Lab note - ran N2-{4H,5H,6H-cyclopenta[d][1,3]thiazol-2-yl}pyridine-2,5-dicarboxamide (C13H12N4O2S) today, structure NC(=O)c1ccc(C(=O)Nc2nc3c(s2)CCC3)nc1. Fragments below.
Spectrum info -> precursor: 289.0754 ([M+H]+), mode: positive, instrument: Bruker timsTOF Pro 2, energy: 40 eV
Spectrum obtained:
78.0340 31 C5H4N+
97.0108 5
121.0402 100 C6H5N2O+
123.0554 10 C6H7N2O+
148.0516 4 C7H6N3O+
149.0357 7 C7H5N2O2+
167.0284 11 C7H7N2OS+
271.0656 15 C13H11N4OS+
